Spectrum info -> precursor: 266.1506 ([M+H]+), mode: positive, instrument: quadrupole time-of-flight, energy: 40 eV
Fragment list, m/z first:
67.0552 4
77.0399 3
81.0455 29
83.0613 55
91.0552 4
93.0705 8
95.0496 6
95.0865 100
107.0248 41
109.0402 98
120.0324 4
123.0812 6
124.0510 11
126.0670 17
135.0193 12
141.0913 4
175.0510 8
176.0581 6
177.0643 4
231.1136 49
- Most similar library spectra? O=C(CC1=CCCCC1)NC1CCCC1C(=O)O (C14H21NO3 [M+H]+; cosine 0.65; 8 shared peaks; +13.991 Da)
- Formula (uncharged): C13H19N3O3
- Identify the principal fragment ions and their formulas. 231.1136 C13H15N2O2+; 109.0402 C5H5N2O+; 107.0248 C5H3N2O+; 95.0865 C7H11+; 83.0613 C4H7N2+
- Proposed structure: CCC1CC(C(=O)Nc2c[nH]c(C(N)=O)c2)CCO1
